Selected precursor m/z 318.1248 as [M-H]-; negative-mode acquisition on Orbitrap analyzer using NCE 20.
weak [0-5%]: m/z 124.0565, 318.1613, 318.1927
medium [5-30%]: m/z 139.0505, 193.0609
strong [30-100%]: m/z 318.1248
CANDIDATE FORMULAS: C12H22F4NO2P (-1.1 ppm), C13H22ClF4NO (-1.7 ppm), C13H23Cl2N5 (-3.1 ppm), C16H18FN3O3 (-3.6 ppm); 21 CHNOPSFCl formulas within 5 ppm
FORMULA: C16H18FN3O3
SMILES: Cc1ccc(NC(=O)CCc2c(C)[nH]c(=O)n(C)c2=O)cc1F
